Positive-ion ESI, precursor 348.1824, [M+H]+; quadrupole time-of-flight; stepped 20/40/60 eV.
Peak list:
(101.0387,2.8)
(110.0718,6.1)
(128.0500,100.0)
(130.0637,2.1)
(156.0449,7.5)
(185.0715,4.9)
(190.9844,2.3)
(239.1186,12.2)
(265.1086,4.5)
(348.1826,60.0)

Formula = C20H21N5O
Smiles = Cc1ccc(NC2CCN(C(=O)c3nccc4ccccc34)CC2)nn1
Name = N-[1-(isoquinoline-1-carbonyl)piperidin-4-yl]-6-methylpyridazin-3-amine
